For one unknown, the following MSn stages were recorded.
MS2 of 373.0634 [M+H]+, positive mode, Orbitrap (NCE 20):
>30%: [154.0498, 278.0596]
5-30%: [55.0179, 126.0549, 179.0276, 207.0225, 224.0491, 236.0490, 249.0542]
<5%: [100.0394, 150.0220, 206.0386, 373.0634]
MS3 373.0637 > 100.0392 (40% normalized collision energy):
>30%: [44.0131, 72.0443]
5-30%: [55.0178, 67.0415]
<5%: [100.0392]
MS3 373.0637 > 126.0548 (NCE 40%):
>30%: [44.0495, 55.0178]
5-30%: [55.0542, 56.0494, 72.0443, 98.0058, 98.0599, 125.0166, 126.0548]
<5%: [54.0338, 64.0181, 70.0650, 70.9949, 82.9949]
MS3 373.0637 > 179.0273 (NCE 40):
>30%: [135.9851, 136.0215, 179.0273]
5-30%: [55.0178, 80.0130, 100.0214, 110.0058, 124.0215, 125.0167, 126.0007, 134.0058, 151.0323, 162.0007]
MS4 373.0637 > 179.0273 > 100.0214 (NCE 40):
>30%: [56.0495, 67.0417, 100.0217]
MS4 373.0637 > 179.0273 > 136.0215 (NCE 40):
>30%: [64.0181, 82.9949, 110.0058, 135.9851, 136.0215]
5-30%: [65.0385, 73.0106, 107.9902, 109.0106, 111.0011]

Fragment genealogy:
C13H17N4O5S2+ -(C9H11N3O3S2)-> C4H6NO2+
C13H17N4O5S2+ -(C7H9N3O3S2)-> C6H8NO2+
C13H17N4O5S2+ -(C5H10N2O4S)-> C8H7N2OS+ -(CHNO)-> C7H6NS+
1. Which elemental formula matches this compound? C13H16N4O5S2
2. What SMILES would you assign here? CS(=O)(=O)NC(=O)CCNC(=O)CCc1nc(-c2ccsc2)no1
